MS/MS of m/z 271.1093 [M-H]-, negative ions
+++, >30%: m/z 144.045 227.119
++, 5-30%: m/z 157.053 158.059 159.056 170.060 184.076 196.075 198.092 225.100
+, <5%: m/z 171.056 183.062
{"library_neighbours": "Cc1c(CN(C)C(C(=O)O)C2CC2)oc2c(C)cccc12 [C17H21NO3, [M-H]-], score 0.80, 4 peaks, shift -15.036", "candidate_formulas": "C8H22ClN4O2P (-1.2 ppm), C15H16N2O3 (+1.8 ppm), C14H21ClO3 (-4.9 ppm), C10H22FO5P (-8.5 ppm), C9H21ClN2O5 (+9.8 ppm); 28 CHNOPSFCl formulas within 10 ppm", "formula": "C15H16N2O3", "smiles": "O=C(O)C1CCN(c2ccc3cccc(O)c3n2)CC1", "instrument": "Bruker timsTOF Pro 2", "collision_energy": "40 eV", "ccs": "170.6"}
